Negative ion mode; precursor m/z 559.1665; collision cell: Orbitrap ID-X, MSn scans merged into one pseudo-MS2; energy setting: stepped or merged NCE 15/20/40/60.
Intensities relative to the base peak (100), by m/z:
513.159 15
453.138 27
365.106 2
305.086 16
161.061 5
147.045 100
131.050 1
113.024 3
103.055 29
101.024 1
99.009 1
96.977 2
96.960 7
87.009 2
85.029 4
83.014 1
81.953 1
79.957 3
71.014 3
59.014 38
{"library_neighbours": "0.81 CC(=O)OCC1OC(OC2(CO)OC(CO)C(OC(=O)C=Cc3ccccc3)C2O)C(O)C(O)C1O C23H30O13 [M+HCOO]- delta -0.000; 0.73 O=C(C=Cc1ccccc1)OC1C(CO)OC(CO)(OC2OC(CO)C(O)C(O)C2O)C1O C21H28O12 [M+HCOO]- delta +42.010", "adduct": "[M+HCOO]-", "candidate_formulas": "C23H30O13 (-0.7 ppm), C26H28F5O3P (-2.6 ppm), C21H28F6N4S2 (+4.5 ppm), C17H32ClN6O8P (-4.8 ppm); 233 CHNOPSFCl formulas within 5 ppm", "formula": "C23H30O13", "diagnostic_ions": "113.024 = hexuronic-acid or hexose ring fragment; 59.014 = acetate or sugar cross-ring ion", "class": "Phenylpropanoids and polyketides > Cinnamic acids and derivatives > Cinnamic acid esters", "smiles": "CC(=O)OC1C(CO)OC(CO)(OC2OC(COC(=O)C=Cc3ccccc3)C(O)C(O)C2O)C1O"}
